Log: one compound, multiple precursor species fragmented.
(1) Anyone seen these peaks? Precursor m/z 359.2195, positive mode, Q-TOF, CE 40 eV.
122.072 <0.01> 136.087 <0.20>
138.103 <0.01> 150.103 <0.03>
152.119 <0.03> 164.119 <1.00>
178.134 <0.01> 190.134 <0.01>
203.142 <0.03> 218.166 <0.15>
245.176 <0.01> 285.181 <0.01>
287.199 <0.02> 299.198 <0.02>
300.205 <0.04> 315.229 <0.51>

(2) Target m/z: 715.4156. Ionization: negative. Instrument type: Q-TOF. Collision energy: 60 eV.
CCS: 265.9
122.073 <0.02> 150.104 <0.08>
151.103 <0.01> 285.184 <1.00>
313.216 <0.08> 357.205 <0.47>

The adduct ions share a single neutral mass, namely 358.2122 from 359.2195 as [M+H]+; 358.2114 from 715.4156 as [2M-H]-.
Formula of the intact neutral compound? C18H26N6O2
For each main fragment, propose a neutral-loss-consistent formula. from the [2M-H]- precursor, 357.205 C18H25N6O2-; 313.216 C17H25N6-; 285.184 C15H21N6-; 150.104 C8H12N3-
Which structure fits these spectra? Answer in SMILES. CCn1cnnc1C1CCCN(c2cc(C(C)(C)C)nc(C(=O)O)n2)C1
